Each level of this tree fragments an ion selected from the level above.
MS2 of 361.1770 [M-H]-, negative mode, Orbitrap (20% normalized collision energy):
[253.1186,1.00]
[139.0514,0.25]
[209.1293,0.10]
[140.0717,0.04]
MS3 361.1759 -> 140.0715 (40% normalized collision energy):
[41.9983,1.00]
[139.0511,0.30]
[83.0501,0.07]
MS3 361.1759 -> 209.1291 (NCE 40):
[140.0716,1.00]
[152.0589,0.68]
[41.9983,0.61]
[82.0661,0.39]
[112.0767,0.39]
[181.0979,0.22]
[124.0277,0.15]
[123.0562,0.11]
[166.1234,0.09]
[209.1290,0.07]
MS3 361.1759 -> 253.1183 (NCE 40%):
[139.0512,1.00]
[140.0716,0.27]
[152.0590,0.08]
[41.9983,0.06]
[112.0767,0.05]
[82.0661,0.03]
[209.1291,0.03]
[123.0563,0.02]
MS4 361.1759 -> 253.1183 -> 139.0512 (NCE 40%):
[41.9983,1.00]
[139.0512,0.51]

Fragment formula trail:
C19H25N2O5- -(C12H15NO3)-> C7H10NO2-
C19H25N2O5- -(C8H8O3)-> C11H17N2O2-
C19H25N2O5- -(C7H8O)-> C12H17N2O4- -(C6H10O2)-> C6H7N2O2-
{"formula": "C19H26N2O5", "name": "Prolylleucine", "smiles": "CC(C)CC(NC(=O)C1CCCN1C(=O)OCc1ccccc1)C(=O)O"}
